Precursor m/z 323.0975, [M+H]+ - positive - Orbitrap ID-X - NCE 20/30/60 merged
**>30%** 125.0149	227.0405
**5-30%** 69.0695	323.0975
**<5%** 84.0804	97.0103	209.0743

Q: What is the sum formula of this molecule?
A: C16H19ClN2OS
Q: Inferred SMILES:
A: O=C(C1CCCC1)N1CCN=C1SCc1ccc(Cl)cc1
